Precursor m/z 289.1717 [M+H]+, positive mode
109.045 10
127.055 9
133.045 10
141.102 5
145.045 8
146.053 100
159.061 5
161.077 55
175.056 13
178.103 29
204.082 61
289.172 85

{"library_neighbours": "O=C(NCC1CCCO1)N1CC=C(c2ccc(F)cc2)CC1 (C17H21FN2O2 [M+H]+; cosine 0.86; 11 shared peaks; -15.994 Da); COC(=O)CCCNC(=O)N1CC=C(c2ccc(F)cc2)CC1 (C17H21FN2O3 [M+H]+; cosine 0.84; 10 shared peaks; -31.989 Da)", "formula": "C17H21FN2O", "fragments": "204.082 C12H11FNO+, 178.103 C11H13FN+, 175.056 C11H8FO+, 161.077 C11H10F+, 146.053 C10H7F+, 133.045 C9H6F+, 127.055 C10H7+, 109.045 C7H6F+", "groups": "urea, benzene ring, aryl fluoride", "smiles": "O=C(NCCC1CC1)N1CC=C(c2ccccc2F)CC1", "instrument": "Bruker timsTOF Pro 2", "collision_energy": "stepped 20/40/60 eV", "ccs": "171.3"}
